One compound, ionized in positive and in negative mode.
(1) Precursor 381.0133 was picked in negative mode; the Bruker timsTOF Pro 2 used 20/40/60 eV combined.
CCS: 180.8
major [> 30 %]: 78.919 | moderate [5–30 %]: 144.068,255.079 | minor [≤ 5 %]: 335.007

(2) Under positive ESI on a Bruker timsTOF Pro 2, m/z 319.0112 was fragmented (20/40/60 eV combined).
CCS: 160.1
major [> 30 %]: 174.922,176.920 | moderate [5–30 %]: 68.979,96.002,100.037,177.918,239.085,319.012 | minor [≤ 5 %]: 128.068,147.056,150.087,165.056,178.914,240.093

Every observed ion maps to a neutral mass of 336.0151 from 381.0133 as [M+HCOO]-, 336.0145 from 319.0112 as [M+H-H2O]+.
Which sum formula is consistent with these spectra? C11H17BrN2O3S
Product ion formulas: from the [M+H-H2O]+ precursor, 240.093 C11H16N2O2S+, 239.085 C11H15N2O2S+, 174.922 C5H4BrS+, 96.002 C5H4S+
Top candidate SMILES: COCCC(CO)NC(=O)NCc1ccc(Br)s1
